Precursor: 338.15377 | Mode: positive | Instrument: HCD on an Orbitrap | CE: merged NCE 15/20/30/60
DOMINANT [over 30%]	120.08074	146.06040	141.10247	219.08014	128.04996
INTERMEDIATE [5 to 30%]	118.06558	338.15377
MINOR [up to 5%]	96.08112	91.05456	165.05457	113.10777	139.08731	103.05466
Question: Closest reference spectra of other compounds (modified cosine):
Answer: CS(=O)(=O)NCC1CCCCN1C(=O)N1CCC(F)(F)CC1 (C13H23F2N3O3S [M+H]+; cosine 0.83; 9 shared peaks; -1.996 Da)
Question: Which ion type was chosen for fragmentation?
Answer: [M+H]+
Question: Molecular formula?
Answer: C16H23N3O3S
Question: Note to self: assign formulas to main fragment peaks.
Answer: 146.06040 C9H8NO+, 141.10247 C7H13N2O+, 120.08074 C8H10N+
Question: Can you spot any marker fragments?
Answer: 91.05456 = benzyl/tropylium
Question: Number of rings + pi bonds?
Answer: 7
Question: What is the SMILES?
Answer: CS(=O)(=O)NCC1CCCCN1C(=O)N1CCc2ccccc21
